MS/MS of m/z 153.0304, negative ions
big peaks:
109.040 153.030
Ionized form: [M-H]-
What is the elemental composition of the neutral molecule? C6H6N2O3
Tentative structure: Cc1cc(=O)c(C(=O)O)n[nH]1
Which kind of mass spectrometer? Orbitrap ID-X
CE: NCE 15
